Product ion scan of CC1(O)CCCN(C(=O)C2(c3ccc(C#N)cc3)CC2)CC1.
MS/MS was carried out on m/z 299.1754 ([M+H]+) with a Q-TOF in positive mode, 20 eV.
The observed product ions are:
[281.165]=100 = C18H21N2O+
[253.171]=7 = C17H21N2+
[199.087]=5 = C12H11N2O+
[170.061]=47 = C11H8NO+
[142.066]=47 = C10H8N+
[110.097]=13 = C7H12N+
[95.086]=6 = C7H11+
Collision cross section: 173.8
